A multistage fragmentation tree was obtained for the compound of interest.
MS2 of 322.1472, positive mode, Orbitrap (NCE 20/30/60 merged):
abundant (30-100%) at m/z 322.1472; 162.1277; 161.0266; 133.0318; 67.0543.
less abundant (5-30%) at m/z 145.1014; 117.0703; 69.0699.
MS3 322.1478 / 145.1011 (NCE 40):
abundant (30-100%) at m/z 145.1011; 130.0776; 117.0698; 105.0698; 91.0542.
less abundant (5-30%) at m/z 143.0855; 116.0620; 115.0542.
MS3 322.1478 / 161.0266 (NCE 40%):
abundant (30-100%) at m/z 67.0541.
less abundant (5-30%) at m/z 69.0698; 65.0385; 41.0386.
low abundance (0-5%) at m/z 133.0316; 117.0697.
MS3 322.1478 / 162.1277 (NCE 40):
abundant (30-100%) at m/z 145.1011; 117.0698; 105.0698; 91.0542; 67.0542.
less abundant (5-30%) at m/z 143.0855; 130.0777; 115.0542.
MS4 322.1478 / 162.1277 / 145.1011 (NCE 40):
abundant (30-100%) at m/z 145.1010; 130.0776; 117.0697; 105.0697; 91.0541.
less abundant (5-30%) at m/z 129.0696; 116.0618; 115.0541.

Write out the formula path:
C17H24NO3S+, minus C6H11NO3S gives C11H13+
C17H24NO3S+, minus C11H15N gives C6H9O3S+
C17H24NO3S+, minus C6H8O3S gives C11H16N+, minus H3N gives C11H13+
Selected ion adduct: [M+H]+
Proposed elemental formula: C17H23NO3S
Q: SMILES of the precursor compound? CC1(C)c2ccccc2CCN1C(=O)C1CCS(=O)(=O)CC1
